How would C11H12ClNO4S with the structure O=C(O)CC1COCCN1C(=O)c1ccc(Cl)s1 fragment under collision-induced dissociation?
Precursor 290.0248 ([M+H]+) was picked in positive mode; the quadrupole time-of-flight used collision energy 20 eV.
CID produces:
MZ|Relative
144.9516|1.000
230.0045|0.734
272.0146|0.231
86.0607|0.221
290.0253|0.071
187.9942|0.041
128.0713|0.039
